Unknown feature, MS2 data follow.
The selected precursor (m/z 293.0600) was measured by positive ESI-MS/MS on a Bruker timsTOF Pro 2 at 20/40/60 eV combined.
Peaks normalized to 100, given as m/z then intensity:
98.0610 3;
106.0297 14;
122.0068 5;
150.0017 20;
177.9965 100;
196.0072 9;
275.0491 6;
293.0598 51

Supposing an [M+H]+ ion, M works out to 293.0600 - 1.0073 = 292.0527 Da.
Even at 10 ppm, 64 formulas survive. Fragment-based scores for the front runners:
C6H18ClN4O3PS +0.5 ppm, 87%
C12H10FN4O2P +0.6 ppm, 84%
C7H11F3N2O7 +3.0 ppm, 87%
C13H12N2O4S +3.2 ppm, 100%
C11H9FN6OS -5.3 ppm, 91%
Note: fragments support C13H12N2O4S best. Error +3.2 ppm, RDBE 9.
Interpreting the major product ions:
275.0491 C13H11N2O3S+, loss of water (H2O)
196.0072 C8H6NO3S+, loss of C5H7NO
177.9965 C8H4NO2S+, loss of C5H9NO2
150.0017 C7H4NOS+, loss of C6H9NO3
106.0297 C6H4NO+, loss of C7H9NO3S
Note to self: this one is O=C(O)C1CCN(C(=O)c2csc(-c3ccoc3)n2)C1, C13H12N2O4S.
